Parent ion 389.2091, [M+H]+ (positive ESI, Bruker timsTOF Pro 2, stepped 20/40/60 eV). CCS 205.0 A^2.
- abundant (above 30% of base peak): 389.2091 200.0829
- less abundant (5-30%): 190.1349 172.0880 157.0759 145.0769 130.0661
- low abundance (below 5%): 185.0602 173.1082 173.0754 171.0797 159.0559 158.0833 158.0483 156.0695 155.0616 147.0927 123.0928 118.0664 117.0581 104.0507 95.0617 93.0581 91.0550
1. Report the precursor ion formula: C22H25N6O+
2. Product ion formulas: 200.0829 C11H10N3O+; 190.1349 C11H16N3+; 157.0759 C10H9N2+
3. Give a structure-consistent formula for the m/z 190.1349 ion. C11H16N3+
4. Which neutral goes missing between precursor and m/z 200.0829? C11H15N3
5. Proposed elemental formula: C22H24N6O
6. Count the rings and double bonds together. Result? 14
7. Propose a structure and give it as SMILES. Cc1c(NC(=O)N2C3C=C(c4ccnn4C)CC2CC3)cnn1-c1ccccc1
